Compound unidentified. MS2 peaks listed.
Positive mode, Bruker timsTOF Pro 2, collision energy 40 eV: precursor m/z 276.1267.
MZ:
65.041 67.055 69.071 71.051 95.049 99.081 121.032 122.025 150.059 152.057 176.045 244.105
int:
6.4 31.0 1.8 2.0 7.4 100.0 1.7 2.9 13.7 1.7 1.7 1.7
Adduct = [M+H]+
Formula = C12H21NO4S
Smiles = COCC1(C(=O)N2CCCS(=O)(=O)CC2)CCC1
